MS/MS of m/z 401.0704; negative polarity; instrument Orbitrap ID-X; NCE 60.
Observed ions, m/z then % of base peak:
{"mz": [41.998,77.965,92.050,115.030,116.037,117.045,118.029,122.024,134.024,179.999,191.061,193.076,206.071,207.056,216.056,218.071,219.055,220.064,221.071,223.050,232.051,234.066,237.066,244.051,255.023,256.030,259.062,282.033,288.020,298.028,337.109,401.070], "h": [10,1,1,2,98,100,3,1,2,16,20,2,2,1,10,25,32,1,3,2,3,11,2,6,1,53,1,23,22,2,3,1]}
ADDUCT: [M-H]-
FORMULA: C21H14N4O3S
PRECURSOR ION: C21H13N4O3S-
FRAGMENTS: 256.030 C13H8N2O2S-, 117.045 C7H5N2-, 116.037 C7H4N2-
SMILES: c1c(-c2nc(-c3ccccc3)no2)cccc1S(=O)(=O)Nc1ccc(C#N)cc1
NAME: N-(4-CYANOPHENYL)-3-(3-PHENYL-1,2,4-OXADIAZOL-5-YL)BENZENE-1-SULFONAMIDE
